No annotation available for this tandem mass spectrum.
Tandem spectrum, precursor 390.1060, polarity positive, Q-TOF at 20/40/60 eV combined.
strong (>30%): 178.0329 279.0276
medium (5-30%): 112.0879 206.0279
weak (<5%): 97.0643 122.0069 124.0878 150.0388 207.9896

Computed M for [M+H]+: 390.1060 - 1.0073 = 389.0987
Of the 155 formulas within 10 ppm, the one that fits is C17H19N5O2S2 (+1.8 ppm, RDBE 11).
Consistent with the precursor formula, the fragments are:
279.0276 C12H11N2O2S2+, loss of C5H9N3
112.0879 C5H10N3+, loss of C12H10N2O2S2
Record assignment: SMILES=Cc1cc(NC(=O)CSc2nc3sc4c(c3c(=O)n2C)CCC4)n(C)n1; formula=C17H19N5O2S2
